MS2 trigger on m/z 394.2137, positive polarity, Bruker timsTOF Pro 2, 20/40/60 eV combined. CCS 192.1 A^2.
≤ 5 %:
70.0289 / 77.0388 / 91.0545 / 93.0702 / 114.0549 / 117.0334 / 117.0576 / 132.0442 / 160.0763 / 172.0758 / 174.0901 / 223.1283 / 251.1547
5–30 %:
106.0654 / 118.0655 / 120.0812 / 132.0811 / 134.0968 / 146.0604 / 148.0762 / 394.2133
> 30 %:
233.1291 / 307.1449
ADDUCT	[M+H]+
NEUTRAL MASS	393.2052
PRECURSOR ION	C23H28N3O3+
NEUTRAL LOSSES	C4H9NO (morpholine) to 307.1449
FORMULA	C23H27N3O3
RDBE	12
GROUPS	amide; aniline nitrogen; benzene ring; morpholine
SMILES	Cc1ccc(C(=O)N2CCOCC2)cc1NCC(=O)N1CCCc2ccccc21
